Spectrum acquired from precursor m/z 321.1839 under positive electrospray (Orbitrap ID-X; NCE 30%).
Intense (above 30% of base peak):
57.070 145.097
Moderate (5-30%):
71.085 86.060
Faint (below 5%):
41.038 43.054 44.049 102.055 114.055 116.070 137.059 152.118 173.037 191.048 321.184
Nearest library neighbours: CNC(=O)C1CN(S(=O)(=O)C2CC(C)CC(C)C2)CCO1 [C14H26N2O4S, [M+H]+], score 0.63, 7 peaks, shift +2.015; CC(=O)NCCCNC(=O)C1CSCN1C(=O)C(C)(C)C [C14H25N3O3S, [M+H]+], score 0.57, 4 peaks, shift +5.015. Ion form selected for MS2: [M+H]+. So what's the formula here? C14H28N2O4S. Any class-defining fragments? 57.070 = butyl cation. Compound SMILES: CNC(=O)C1CN(S(=O)(=O)CC(C(C)C)C(C)C)CCO1.
